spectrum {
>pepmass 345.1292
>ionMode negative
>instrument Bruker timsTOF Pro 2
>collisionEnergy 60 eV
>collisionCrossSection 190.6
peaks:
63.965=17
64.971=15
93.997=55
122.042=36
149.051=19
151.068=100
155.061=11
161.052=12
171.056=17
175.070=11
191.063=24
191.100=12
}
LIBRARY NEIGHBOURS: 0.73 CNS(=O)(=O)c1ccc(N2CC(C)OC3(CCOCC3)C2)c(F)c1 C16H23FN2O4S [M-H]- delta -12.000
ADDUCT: [M-H]-
NEUTRAL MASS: 346.1363
CANDIDATE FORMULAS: C15H23FN2O4S (+0.6 ppm), C15H29ClF2S2 (-0.7 ppm), C18H20ClFN4 (+1.2 ppm), C17H25Cl2FN2 (-4.1 ppm), C19H23O4P (+8.9 ppm); 76 CHNOPSFCl formulas within 10 ppm
FORMULA: C15H23FN2O4S
FRAGMENTS: 122.042 C7H5FN-, 93.997 CH4NO2S-, 64.971 HO2S-
SMILES: CNS(=O)(=O)c1ccc(N2CC(COC)OC(C)(C)C2)c(F)c1
NAME: 3-fluoro-4-[6-(methoxymethyl)-2,2-dimethylmorpholin-4-yl]-N-methylbenzene-1-sulfonamide
